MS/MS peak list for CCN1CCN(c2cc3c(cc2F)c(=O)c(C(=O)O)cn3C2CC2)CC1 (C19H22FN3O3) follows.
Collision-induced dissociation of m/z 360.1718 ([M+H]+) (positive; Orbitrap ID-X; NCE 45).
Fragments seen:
72.081	30
84.081	14
203.062	14
204.069	21
231.093	11
245.109	100
316.182	32
360.172	9
